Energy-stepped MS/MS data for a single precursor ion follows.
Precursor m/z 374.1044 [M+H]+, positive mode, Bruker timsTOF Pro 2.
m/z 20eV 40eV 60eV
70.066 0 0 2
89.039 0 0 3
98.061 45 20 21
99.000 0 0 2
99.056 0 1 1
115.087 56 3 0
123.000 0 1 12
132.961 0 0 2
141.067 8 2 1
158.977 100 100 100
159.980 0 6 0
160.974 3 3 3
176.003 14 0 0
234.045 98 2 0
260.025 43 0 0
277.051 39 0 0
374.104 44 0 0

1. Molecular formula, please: C16H21Cl2N3O3
2. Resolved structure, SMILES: c1cc(Cl)c(Cl)cc1CN(CCCO)C(=O)NC1CC(=O)N(C)C1
